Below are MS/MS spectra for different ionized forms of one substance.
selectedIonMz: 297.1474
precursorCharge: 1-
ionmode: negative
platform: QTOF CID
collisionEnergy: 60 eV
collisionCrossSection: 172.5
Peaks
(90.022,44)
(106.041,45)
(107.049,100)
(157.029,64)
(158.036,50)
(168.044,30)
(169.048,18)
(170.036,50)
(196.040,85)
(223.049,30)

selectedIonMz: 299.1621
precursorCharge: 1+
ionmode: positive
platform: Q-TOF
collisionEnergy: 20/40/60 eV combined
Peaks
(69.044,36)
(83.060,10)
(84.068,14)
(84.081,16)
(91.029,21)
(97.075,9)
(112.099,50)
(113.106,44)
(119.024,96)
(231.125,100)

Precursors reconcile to 298.1547 from 297.1474 as [M-H]-; 298.1548 from 299.1621 as [M+H]+.
- Determine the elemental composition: C15H18N6O
- Key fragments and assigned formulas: from the [M+H]+ precursor, 231.125 C12H15N4O+, 119.024 C6H3N2O+, 113.106 C6H13N2+, 112.099 C6H12N2+, 69.044 C3H5N2+
- Elucidated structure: O=C(c1c[nH]c(C#N)c1)N1CCN(CC)C(c2ncc[nH]2)C1
- Proper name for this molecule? 4-[4-ethyl-3-(1H-imidazol-2-yl)piperazine-1-carbonyl]-1H-pyrrole-2-carbonitrile
